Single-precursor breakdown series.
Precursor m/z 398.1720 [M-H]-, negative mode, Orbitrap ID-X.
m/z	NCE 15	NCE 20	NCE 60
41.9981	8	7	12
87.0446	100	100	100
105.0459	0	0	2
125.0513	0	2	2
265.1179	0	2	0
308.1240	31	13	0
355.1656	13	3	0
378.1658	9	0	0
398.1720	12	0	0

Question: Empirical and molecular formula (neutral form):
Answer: C18H26FN3O6
Question: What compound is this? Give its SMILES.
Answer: CC(C)C(=O)OCC1OC(n2ccc(N)nc2=O)C(C)(F)C1OC(=O)C(C)C
Question: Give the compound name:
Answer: Mericitabine
